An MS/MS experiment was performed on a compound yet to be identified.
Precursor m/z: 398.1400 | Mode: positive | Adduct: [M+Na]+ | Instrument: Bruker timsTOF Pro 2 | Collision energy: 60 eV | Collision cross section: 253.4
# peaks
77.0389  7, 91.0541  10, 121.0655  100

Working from [M+Na]+: M = 398.1400 - 22.9892 = 375.1508 Da.
10 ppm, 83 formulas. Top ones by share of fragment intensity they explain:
C20H25NO4S +0.9 ppm, 100%
C12H21N7O7 +1.4 ppm, 100%
C23H22ClN3 +1.5 ppm, 100%
C21H21N5S -2.6 ppm, 100%
Coverage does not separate C20H25NO4S from C12H21N7O7; the formula is C20H25NO4S (+0.9 ppm, RDBE 9).
Proposed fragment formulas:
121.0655 C8H9O+, loss of C12H16NNaO3S
91.0541 C7H7+, loss of C13H18NNaO4S; benzyl/tropylium
77.0389 C6H5+, loss of C14H20NNaO4S; phenyl
This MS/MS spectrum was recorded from CCCOc1ccc(CNC(=O)c2ccccc2S(=O)(=O)CC)c(C)c1, which has the formula C20H25NO4S.
